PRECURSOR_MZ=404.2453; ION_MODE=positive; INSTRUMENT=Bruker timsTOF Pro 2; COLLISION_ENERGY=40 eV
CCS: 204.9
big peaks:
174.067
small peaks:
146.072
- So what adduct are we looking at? [M+H]+
- Chemical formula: C24H29N5O
- Give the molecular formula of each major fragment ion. 174.067 C9H8N3O+
- Proposed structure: Cc1cc(C)n2ncc(C(=O)N3CCC4(CCN(Cc5ccccc5)C4)CC3)c2n1
- Which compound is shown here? 2-benzyl-8-{5,7-dimethylpyrazolo[1,5-a]pyrimidine-3-carbonyl}-2,8-diazaspiro[4.5]decane
